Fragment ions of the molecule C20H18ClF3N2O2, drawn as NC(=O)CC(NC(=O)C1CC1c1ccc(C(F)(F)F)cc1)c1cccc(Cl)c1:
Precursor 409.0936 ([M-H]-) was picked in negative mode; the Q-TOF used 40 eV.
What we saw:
major, > 30 % | 180.021 [C9H7ClNO-] 228.067
moderate, 5–30 % | 211.038 [C11H6F3O-] 152.026 [C8H7ClN-] 165.052 [C10H7F2-] 238.046
minor, ≤ 5 % | 185.059 [C10H8F3-] 227.069 [C12H10F3O-] 267.037 366.086 [C19H16ClF3NO-] 185.057 223.036
Ion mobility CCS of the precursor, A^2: 200.1
